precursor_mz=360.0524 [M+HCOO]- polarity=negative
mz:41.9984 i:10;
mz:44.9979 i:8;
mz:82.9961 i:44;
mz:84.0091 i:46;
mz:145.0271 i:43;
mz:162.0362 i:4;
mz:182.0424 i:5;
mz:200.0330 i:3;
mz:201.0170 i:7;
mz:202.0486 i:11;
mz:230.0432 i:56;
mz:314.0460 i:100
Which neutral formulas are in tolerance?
C14H12F3NO2S (+0.4 ppm), C10H18ClNO6S (-0.4 ppm), C12H9N7O2S (+1.1 ppm), C10H14N5O3PS (-4.1 ppm), C10H19FNO3PS2 (+4.4 ppm); 32 CHNOPSFCl formulas within 5 ppm
Formula:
C14H12F3NO2S
Mass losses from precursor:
CH2O2 (formic acid from the adduct) to 314.0460
Substructure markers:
41.9984 = cyanate
Canonical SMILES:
O=C(NCC(O)c1cccs1)c1cccc(C(F)(F)F)c1
MS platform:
Orbitrap ID-X, MSn scans merged into one pseudo-MS2
Energy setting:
NCE 15/20/40/60 merged
